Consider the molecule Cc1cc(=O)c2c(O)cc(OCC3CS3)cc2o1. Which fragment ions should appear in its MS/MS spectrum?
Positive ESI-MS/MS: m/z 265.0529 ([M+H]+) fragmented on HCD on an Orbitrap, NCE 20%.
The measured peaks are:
Ion m/z,Intensity
73.0105,100
265.0537,70
223.0066,9
193.0498,5
231.0659,5
205.0500,4
44.9793,3
